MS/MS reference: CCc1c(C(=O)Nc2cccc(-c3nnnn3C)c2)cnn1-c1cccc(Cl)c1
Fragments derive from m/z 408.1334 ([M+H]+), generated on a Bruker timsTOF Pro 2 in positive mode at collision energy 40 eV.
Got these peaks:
LARGE, > 30 %: 233.048, 365.116. MEDIUM, 5–30 %: 166.042, 207.069, 159.056, 351.100. SMALL, ≤ 5 %: 218.025, 179.038, 131.061, 148.087, 134.060.
Collision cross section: 203.2
